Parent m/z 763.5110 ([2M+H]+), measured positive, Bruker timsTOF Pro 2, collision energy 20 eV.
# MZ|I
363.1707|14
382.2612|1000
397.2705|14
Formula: C22H31N5O
Fragments: 382.2612 C22H32N5O+
